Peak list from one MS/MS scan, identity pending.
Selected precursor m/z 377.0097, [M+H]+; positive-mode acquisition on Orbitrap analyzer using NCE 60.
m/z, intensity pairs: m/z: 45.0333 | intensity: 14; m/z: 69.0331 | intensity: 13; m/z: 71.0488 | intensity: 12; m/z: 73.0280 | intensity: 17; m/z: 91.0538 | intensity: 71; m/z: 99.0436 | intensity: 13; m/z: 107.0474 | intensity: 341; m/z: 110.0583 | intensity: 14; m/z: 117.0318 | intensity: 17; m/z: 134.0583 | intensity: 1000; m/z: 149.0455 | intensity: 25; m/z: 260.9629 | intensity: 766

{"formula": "C11H13IN4O3", "groups": "alcohol; aniline nitrogen; pyrimidine", "smiles": "Nc1ncnc2c1c(I)cn2C1CC(O)C(CO)O1"}
